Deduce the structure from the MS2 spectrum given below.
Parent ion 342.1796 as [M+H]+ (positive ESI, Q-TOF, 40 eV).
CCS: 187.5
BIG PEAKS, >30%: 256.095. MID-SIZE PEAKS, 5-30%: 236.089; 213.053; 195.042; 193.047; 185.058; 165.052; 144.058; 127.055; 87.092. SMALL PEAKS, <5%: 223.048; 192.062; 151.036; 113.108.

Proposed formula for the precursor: C17H23F3N3O+. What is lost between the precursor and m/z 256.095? C4H10N2. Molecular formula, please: C17H22F3N3O. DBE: 7. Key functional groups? amide; secondary amine; tertiary amine; benzene ring; piperazine; trifluoromethyl. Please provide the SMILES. O=C(NCCN1CCNCC1)C1CC1c1ccc(C(F)(F)F)cc1.
